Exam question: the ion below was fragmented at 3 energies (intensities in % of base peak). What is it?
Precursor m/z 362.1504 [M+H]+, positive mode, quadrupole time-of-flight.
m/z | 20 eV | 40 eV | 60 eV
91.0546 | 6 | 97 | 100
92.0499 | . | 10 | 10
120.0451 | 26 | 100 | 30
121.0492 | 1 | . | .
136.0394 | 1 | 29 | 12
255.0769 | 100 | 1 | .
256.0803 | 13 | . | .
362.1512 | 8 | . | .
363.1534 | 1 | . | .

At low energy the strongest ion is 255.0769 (C14H11N2O3+), but at high energy 91.0546 (C7H7+) outgrows it.
formula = C21H19N3O3
smiles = Cc1cc(=O)[nH]cc1C(=O)Nc1ccc(C(=O)NCc2ccccc2)cc1
name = N-[4-(benzylcarbamoyl)phenyl]-4-methyl-6-oxo-1,6-dihydropyridine-3-carboxamide
